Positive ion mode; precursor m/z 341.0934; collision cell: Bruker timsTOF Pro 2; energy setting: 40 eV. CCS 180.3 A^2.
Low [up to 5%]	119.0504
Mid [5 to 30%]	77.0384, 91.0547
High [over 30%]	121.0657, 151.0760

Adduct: [M+Na]+
Formula: C16H18N2O3S
Smiles: COc1ccc(CN(C(=O)C2CC2)c2nccs2)c(OC)c1
